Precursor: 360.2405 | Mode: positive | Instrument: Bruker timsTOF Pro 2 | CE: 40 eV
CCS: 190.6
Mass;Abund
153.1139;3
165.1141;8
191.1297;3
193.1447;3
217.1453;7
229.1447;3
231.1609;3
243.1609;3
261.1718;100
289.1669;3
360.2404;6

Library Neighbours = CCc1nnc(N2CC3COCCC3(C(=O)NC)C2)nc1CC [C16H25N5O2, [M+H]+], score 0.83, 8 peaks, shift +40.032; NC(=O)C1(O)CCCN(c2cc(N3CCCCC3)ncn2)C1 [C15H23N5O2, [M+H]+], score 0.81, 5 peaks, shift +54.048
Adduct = [M+H]+
Candidate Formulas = C18H34ClN3O2 (-2.0 ppm), C19H29N5O2 (+3.1 ppm), C13H31F2N5O4 (-3.3 ppm), C18H33NO6 (+6.8 ppm), C24H29N3 (-8.1 ppm); 18 CHNOPSFCl formulas within 10 ppm
Formula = C19H29N5O2
Groups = amide, pyrrolidine
Smiles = CCc1nnc(N2CC3COCCC3(C(=O)N3CCCC3)C2)nc1CC
